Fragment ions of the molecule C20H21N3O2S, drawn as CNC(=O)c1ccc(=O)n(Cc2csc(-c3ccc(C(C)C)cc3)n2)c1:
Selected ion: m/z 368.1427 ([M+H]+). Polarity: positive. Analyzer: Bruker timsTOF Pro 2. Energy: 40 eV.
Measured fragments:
(70.995,140)
(146.097,317)
(174.038,45)
(201.061,35)
(216.085,999)
(218.083,62)
